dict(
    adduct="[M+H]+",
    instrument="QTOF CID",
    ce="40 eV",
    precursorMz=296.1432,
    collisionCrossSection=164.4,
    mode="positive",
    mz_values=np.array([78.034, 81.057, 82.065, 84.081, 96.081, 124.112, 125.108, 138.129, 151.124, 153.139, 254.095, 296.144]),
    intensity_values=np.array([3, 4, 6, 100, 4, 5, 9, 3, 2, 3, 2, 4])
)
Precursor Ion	C14H22N3O2S+
Formula	C14H21N3O2S
Groups	tertiary amine, sulfonamide, pyridine, piperazine, pyrrolidine
Smiles	c1ccc(S(=O)(=O)N2CC3CCCN3CC2CC)cn1
Name	3-({3-ethyl-octahydropyrrolo[1,2-a]pyrazin-2-yl}sulfonyl)pyridine
